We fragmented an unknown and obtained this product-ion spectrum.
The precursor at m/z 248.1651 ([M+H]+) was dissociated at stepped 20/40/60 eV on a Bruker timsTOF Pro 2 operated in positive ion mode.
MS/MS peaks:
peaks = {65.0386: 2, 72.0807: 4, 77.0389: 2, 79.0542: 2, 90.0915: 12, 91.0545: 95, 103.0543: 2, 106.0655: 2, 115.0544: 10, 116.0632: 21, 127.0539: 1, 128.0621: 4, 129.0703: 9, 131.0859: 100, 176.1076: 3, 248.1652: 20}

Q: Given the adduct [M+H]+, what is the neutral mass? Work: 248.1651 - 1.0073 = 247.1578 Da.
Q: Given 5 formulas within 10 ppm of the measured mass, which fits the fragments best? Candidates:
C8H21N7S -0.4 ppm, 3%
C12H22FNO3 -2.2 ppm, 14%
C15H21NO2 +2.4 ppm, 100%
C8H18FN7O +8.6 ppm, 62%
Of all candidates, C15H21NO2 explains the product ions best (+2.4 ppm, RDBE 6).
Working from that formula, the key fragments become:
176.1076 C11H14NO+, loss of C4H8O
131.0859 C10H11+, loss of C5H11NO2
129.0703 C10H9+, loss of C5H13NO2
128.0621 C10H8+, loss of C5H14NO2
116.0632 C9H8+, loss of C6H14NO2
115.0544 C9H7+, loss of C6H15NO2
91.0545 C7H7+, loss of C8H15NO2; benzyl/tropylium
90.0915 C4H12NO+, loss of C11H10O
72.0807 C4H10N+, loss of C11H12O2
Fragment-to-structure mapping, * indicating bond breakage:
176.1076 *NC(=O)C(c1ccccc1)C1CC1
131.0859 *C(c1ccccc1)C1CC1
129.0703 *C(c1ccccc1)C1CC1
91.0545 *C(*)c1ccccc1
The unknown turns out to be 2-cyclopropyl-N-(1-hydroxybutan-2-yl)-2-phenylacetamide; its formula is C15H21NO2 and its SMILES is CCC(CO)NC(=O)C(c1ccccc1)C1CC1.
